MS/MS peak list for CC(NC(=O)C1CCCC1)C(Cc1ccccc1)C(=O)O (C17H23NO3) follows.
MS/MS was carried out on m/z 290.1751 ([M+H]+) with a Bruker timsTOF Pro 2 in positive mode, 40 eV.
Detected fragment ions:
Mass: 69.0707 91.0549 97.0657 98.0608 105.0339 114.0920 115.0546 116.0626 129.0705 131.0860 159.0809 176.1080
rel_int: 22 54 4 3 2 3 3 10 11 100 17 5
